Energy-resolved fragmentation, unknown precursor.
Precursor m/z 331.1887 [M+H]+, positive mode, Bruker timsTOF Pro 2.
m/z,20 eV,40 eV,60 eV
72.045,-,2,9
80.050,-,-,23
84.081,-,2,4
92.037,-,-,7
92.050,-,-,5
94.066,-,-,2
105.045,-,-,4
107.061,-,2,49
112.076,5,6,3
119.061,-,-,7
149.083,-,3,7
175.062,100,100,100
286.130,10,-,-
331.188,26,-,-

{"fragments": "175.062 C8H7N4O+; 107.061 C6H7N2+; 80.050 C5H6N+", "formula": "C16H22N6O2", "smiles": "Cc1ccn2c(NC(=O)C3CCN(C(=O)N(C)C)CC3)nnc2c1"}
